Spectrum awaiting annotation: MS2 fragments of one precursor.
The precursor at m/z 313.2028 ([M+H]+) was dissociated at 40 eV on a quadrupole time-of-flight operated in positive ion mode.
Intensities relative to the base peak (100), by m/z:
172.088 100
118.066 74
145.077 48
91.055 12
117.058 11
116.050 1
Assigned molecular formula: C18H24N4O. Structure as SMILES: Cc1cc(CN2CCOC3(CCCC3)C2)ccc1-n1cncn1.
